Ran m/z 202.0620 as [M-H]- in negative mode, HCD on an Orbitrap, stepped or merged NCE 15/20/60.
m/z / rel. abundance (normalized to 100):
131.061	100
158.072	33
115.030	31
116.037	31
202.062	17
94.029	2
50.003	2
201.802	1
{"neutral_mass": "203.0695", "formula": "C10H9N3O2", "fragments": "158.072 C9H8N3-", "neutral_losses": "CO2 (carbon dioxide) to 158.072", "smiles": "Cn1cc(-c2ncccc2C(=O)O)cn1"}
